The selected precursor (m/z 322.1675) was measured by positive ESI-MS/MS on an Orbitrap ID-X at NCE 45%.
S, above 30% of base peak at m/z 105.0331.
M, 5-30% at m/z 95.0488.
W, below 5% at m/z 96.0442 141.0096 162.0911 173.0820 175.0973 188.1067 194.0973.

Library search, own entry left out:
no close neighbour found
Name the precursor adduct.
[M+H]+
Which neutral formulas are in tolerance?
C12H24ClF4N3 (+2.3 ppm), C14H27NO5S (-2.4 ppm), C12H21F2N5O3 (-3.2 ppm), C18H19N5O (+3.9 ppm); 14 CHNOPSFCl formulas within 5 ppm
Identify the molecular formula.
C18H19N5O
DBE:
12
Best-matching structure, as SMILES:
O=C(c1ccccc1)N1CCCN(c2ncnc3[nH]ccc23)CC1
